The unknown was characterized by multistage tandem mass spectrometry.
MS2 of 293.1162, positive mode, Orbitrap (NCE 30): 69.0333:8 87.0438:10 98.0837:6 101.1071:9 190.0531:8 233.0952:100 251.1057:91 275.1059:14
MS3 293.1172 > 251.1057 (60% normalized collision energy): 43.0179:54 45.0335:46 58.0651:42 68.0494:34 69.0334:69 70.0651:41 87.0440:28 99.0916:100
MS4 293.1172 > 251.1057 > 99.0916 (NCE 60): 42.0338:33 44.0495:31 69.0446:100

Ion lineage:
C11H21N2O5S+ -(C2H2O)-> C9H19N2O4S+ -(C4H8O4S)-> C5H11N2+
ADDUCT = [M+H]+
FORMULA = C11H20N2O5S
SMILES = CC(=O)N1CCCN(S(=O)(=O)CCCC(=O)O)CC1
